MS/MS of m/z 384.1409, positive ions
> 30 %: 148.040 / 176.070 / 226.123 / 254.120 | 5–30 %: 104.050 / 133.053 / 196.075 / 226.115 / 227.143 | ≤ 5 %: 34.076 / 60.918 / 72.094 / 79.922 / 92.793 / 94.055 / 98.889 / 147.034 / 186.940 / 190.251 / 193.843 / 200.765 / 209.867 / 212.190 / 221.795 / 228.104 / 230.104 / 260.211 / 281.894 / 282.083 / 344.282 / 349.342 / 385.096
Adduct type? [M+H]+. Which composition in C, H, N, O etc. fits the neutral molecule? C22H19F2NO3. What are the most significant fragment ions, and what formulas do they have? 226.123 C15H16NO+, 196.075 C13H10NO+, 176.070 C10H10NO2+, 148.040 C8H6NO2+, 104.050 C7H6N+. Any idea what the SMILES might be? CCOc1ccccc1NC(=O)C(Oc1ccc(F)cc1F)c1ccccc1. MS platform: Bruker timsTOF Pro 2. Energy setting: 20/40/60 eV combined. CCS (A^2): 205.0.
